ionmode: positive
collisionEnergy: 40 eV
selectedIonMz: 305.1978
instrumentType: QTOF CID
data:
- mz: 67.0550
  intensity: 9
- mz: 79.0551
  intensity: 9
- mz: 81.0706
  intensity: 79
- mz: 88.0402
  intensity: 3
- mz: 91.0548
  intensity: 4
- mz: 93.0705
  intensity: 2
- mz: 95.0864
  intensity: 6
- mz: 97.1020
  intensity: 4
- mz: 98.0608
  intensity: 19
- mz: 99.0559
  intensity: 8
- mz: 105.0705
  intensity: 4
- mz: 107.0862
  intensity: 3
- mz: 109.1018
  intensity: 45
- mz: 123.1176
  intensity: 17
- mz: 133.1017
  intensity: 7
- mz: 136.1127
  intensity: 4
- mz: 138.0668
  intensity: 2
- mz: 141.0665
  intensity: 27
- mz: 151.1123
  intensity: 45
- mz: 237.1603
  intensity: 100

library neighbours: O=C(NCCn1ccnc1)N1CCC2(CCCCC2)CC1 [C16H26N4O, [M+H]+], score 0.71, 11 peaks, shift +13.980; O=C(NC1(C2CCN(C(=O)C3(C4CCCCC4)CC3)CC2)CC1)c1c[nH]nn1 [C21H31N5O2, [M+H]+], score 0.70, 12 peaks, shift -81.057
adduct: [M+H]+
candidate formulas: C16H24N4O2 (+2.0 ppm), C16H32OS2 (+3.5 ppm), C15H29ClN2O2 (-4.1 ppm), C11H25ClN8 (+4.8 ppm), C11H24F4N4O (+6.2 ppm); 12 CHNOPSFCl formulas within 10 ppm
formula: C16H24N4O2
fragments: 237.1603 C13H21N2O2+, 109.1018 C8H13+, 81.0706 C6H9+
smiles: O=C1NCC(C2CCCCCC2)C(=O)N1CCn1cccn1
name: 5-cycloheptyl-3-[2-(1H-pyrazol-1-yl)ethyl]-1,3-diazinane-2,4-dione
